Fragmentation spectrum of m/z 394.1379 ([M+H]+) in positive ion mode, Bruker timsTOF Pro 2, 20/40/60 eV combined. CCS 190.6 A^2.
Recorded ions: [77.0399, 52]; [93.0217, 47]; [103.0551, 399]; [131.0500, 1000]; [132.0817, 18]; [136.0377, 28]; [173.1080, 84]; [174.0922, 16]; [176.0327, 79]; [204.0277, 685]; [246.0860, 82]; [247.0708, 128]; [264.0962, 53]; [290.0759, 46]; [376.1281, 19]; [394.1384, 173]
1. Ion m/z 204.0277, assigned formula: C8H5F3NO2+
2. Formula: C19H18F3N3O3
3. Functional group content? amide; lactam; benzene ring; pyridine; trifluoromethyl
4. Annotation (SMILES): FC(F)(F)COc1ccc(C(=O)N2CCNC(=O)CC2c2ccccc2)cn1
5. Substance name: 7-phenyl-1-[6-(2,2,2-trifluoroethoxy)pyridine-3-carbonyl]-1,4-diazepan-5-one
